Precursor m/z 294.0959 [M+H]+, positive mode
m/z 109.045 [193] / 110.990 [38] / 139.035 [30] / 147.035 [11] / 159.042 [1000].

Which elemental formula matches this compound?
C13H10F3N5
Q: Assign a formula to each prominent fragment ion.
159.042 C8H6F3+; 109.045 C7H6F+
Degrees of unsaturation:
10
Any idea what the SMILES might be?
FC(F)(F)c1cccc(CNc2ncnc3[nH]ncc23)c1
Which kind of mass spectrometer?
Orbitrap ID-X
CE:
NCE 60
